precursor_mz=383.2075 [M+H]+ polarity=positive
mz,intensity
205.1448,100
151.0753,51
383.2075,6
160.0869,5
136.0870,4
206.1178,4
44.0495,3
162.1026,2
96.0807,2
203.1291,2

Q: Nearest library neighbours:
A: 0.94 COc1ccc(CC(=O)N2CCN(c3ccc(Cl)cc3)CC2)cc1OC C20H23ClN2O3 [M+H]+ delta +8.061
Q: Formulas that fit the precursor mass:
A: C19H28F2N4S (-0.1 ppm), C17H31FO8 (-0.2 ppm), C21H26N4O3 (-0.7 ppm), C20H30O7 (+2.8 ppm); 30 CHNOPSFCl formulas within 5 ppm
Q: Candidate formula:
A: C21H26N4O3
Q: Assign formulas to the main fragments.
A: 205.1448 C11H17N4+, 160.0869 C9H10N3+, 151.0753 C9H11O2+
Q: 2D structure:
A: COc1ccc(CC(=O)N2CC3CN(c4nccc(C)n4)CC3C2)cc1OC
Q: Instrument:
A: Orbitrap ID-X
Q: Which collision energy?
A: NCE 45%
